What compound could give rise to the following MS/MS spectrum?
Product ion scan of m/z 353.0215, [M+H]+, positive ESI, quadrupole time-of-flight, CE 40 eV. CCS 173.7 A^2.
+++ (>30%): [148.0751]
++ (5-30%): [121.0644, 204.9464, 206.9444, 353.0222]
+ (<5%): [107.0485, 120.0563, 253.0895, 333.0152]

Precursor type [M+H]+; M(neutral) = 353.0215 - 1.0073 = 352.0142 Da.
Elemental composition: C14H11BrF2N4, +2.0 ppm, RDBE 10.
Reading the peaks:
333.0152 C14H11BrFN4+, loss of hydrogen fluoride (FH)
204.9464 C7H4BrF2+, loss of C7H8N4
148.0751 C7H8N4+, loss of C7H4BrF2
120.0563 C6H6N3+, loss of C8H6BrF2N
Hit: N-[(4-bromo-2,3-difluorophenyl)methyl]-3-methyl-1H-pyrazolo[3,4-b]pyridin-5-amine, C14H11BrF2N4, Cc1n[nH]c2ncc(NCc3ccc(Br)c(F)c3F)cc12
